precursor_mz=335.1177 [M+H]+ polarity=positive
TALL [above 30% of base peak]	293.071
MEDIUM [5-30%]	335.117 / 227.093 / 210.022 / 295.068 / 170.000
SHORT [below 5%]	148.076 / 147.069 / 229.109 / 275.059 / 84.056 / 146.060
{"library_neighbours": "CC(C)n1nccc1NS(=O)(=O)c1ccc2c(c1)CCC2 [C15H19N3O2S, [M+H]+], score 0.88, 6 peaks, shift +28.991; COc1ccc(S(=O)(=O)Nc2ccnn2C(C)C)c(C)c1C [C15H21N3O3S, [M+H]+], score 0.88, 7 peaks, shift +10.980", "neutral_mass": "334.1100", "candidate_formulas": "C15H18N4O3S (+1.4 ppm), C11H18N4O8 (-6.1 ppm), C12H19ClF4N2O2 (+9.9 ppm); 77 CHNOPSFCl formulas within 10 ppm", "formula": "C15H18N4O3S", "precursor_ion": "C15H19N4O3S+", "neutral_losses": "C3H6 (propene) to 293.071", "rdbe": "9", "smiles": "CC(C)n1nccc1NS(=O)(=O)c1ccc2c(c1)CCC(=O)N2", "instrument": "Bruker timsTOF Pro 2", "collision_energy": "20 eV", "ccs": "182.2"}
